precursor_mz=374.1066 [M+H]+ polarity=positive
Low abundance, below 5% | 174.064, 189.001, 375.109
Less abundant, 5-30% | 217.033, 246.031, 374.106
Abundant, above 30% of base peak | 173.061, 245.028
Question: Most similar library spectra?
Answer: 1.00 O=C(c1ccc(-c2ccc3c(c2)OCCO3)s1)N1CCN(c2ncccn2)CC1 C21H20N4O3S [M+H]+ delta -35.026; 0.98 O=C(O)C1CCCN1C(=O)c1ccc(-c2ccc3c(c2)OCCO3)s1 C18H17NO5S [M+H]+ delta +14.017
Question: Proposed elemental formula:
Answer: C19H19NO5S
Question: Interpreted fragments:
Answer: 245.028 C13H9O3S+; 217.033 C12H9O2S+
Question: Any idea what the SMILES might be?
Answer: O=C(O)C1CCCN(C(=O)c2ccc(-c3ccc4c(c3)OCCO4)s2)C1
Question: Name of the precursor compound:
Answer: 1-[5-(2,3-dihydro-1,4-benzodioxin-6-yl)thiophene-2-carbonyl]piperidine-3-carboxylic acid
Question: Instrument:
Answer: Bruker timsTOF Pro 2
Question: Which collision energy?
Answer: 20/40/60 eV combined
Question: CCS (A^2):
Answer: 190.0
